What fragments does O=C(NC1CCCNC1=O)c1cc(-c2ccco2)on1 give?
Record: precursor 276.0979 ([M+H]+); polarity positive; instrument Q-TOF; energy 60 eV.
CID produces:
162.0190 16
117.0217 19
106.0292 56
105.0455 39
98.0609 7
95.0135 100
78.0345 34
70.0659 87
Collision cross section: 161.9
